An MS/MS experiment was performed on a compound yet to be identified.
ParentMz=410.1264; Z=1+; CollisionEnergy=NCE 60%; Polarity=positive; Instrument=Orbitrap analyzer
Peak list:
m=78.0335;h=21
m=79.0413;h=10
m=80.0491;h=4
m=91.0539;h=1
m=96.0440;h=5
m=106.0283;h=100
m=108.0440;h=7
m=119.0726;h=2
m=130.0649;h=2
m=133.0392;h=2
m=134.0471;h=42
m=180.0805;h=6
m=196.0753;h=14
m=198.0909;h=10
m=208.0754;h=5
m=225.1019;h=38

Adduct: [M+H]+. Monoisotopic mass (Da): 409.1193. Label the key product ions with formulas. 225.1019 C14H13N2O+; 208.0754 C14H10NO+; 108.0440 C6H6NO+; 106.0283 C6H4NO+; 80.0491 C5H6N+; 79.0413 C5H5N+; 78.0335 C5H4N+. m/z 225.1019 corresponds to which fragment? C14H13N2O+. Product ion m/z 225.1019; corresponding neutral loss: C8H8ClNO2. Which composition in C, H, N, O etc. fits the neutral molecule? C22H20ClN3O3. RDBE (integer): 14. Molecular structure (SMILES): c1cncc(C(=O)NC(Cc2ccccc2)C(=O)Nc2ccc(OC)c(Cl)c2)c1.
